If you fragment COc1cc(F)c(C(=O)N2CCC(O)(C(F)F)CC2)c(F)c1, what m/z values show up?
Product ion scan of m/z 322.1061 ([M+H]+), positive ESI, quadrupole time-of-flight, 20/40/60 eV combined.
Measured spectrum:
above 30% of base peak	171.0256 [C8H5F2O2+]	322.1066 [C14H16F4NO3+]
5-30%	128.0071 [C6H2F2O+]	95.0295 [C6H4F+]
below 5%	115.0356 [C6H5F2+]	156.0020 [C7H2F2O2+]
Ion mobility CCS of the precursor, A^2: 165.2
